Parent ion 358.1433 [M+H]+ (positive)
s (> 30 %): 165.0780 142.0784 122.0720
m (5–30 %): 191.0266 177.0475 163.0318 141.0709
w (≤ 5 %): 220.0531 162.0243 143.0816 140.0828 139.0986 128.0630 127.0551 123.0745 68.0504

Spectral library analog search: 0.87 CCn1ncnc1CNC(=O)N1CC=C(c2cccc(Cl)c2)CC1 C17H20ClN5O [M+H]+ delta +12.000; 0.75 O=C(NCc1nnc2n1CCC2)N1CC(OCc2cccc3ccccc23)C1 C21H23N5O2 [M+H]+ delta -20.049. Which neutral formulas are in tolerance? C18H20ClN5O (+1.1 ppm), C13H25FNO7P (+2.1 ppm), C18H28ClNS2 (+2.4 ppm), C13H28NO6PS (-4.1 ppm), C11H25ClN5O4P (+7.7 ppm); 71 CHNOPSFCl formulas within 10 ppm. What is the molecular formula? C18H20ClN5O. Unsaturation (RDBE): 11. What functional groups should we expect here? urea; benzene ring; aryl chloride. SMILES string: C1CC(c2cccc(Cl)c2)=CCN1C(=O)NCc1nc(C2CC2)n[nH]1. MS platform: Bruker timsTOF Pro 2. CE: 40 eV. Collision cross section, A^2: 195.8.
